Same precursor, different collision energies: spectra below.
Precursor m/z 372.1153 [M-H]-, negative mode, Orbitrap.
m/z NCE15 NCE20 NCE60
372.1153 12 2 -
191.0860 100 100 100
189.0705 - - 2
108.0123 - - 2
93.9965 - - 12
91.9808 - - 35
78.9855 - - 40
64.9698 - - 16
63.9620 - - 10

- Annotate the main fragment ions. 191.0860 C7H15N2O2S-, 93.9965 CH4NO2S-, 91.9808 CH2NO2S-, 78.9855 CH3O2S-, 64.9698 HO2S-, 63.9620 O2S-
- Elemental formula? C16H24ClN3O3S
- Top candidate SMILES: CS(=O)(=O)NCC1CCCCN1C(=O)NCCc1ccc(Cl)cc1
